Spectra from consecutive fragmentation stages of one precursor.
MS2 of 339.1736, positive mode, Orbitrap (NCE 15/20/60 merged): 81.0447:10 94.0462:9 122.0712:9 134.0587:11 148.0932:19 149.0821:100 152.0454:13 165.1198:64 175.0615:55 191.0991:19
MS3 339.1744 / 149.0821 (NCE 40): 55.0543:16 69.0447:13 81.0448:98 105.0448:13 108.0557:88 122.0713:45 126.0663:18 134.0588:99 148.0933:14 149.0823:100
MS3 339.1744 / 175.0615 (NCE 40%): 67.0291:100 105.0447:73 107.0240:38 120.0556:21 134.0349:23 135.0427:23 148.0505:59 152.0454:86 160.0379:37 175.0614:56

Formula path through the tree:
C15H21F2N6O+, minus C8H12F2N2O gives C7H9N4+
C15H21F2N6O+, minus C7H14F2N2 gives C8H7N4O+
{"adduct": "[M+H]+", "formula": "C15H20F2N6O", "smiles": "Cc1cc2nccc(NC(=O)NC3CCN(CC(F)F)CC3)n2n1", "name": "1-[1-(2,2-difluoroethyl)piperidin-4-yl]-3-{2-methylpyrazolo[1,5-a]pyrimidin-7-yl}urea"}
